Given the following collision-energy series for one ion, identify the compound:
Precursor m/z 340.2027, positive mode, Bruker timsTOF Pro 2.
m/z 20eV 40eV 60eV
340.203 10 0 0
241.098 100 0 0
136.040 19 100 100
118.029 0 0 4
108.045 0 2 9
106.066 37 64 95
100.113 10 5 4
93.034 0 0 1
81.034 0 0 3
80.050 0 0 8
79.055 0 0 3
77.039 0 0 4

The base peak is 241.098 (C14H13N2O2+) when the collision energy is low and 136.040 (C7H6NO2+) when it is high.
{"adduct": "[M+H]+", "fragments": "241.098 C14H13N2O2+, 136.040 C7H6NO2+, 106.066 C7H8N+, 100.113 C6H14N+", "formula": "C20H25N3O2", "smiles": "Cc1cc(=O)[nH]cc1C(=O)Nc1ccc(CN2CCCCCC2)cc1"}
